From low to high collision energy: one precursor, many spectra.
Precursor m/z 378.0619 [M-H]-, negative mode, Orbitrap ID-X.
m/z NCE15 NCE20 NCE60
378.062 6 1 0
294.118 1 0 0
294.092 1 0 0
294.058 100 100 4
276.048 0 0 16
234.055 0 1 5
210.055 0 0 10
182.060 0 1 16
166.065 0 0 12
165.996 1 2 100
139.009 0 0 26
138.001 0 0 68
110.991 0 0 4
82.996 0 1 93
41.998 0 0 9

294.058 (C17H12NO2S-) is most intense at low collision energy but is overtaken by 165.996 (C7H4NO2S-) at high collision energy.
fragments: 294.058 C17H12NO2S-, 276.048 C17H10NOS-, 210.055 C13H8NO2-, 182.060 C12H8NO-, 166.065 C12H8N-, 165.996 C7H4NO2S-, 139.009 C6H5NOS-, 138.001 C6H4NOS-
formula: C21H17NO2S2
smiles: O=C(NCC(O)(c1ccsc1)c1cccs1)c1cccc2ccccc12
